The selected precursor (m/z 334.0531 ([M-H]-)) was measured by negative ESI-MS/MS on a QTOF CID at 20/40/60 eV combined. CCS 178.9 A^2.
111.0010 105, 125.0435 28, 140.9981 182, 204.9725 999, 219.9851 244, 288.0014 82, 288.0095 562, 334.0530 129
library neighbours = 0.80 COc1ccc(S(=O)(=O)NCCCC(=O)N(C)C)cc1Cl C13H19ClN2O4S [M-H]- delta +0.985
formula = C13H18ClNO5S
neutral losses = C2H6O (ethanol) to 288.0095
smiles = CCOC(=O)CCCNS(=O)(=O)c1ccc(OC)c(Cl)c1
name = ethyl 4-(3-chloro-4-methoxybenzenesulfonamido)butanoate
